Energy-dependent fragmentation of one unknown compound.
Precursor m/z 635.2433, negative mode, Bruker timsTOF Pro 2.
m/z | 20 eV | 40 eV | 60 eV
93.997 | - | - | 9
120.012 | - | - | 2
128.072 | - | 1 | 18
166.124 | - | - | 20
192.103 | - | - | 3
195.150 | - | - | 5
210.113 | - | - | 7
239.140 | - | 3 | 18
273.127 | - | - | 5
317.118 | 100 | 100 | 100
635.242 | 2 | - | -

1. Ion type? [2M-H]-
2. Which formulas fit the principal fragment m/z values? 317.118 C13H21N2O5S-, 239.140 C12H19N2O3-, 166.124 C10H16NO-, 128.072 C6H10NO2-
3. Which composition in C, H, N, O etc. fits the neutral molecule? C13H22N2O5S
4. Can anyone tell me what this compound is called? 1-(1-methanesulfonylpiperidine-3-amido)cyclopentane-1-carboxylic acid
5. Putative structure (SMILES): CS(=O)(=O)N1CCCC(C(=O)NC2(C(=O)O)CCCC2)C1
